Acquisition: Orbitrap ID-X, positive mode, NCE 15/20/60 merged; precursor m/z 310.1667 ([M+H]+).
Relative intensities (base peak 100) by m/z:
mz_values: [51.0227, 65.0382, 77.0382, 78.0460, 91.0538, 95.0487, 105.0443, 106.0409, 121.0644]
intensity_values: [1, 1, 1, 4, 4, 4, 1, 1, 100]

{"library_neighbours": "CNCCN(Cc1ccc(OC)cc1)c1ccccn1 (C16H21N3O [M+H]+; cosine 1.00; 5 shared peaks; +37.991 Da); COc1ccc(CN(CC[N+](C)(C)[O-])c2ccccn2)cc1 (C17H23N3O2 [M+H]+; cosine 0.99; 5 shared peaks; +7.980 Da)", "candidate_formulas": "C17H19N5O (+1.5 ppm), C14H20FN5O2 (-2.2 ppm), C15H24N3O2P (-3.8 ppm); 10 CHNOPSFCl formulas within 5 ppm", "formula": "C17H19N5O", "precursor_ion": "C17H20N5O+", "fragments": "121.0644 C8H9O+, 95.0487 C6H7O+, 91.0538 C7H7+, 78.0460 C6H6+", "smiles": "COc1ccc(CN(C)C2CN(c3nccnc3C#N)C2)cc1"}
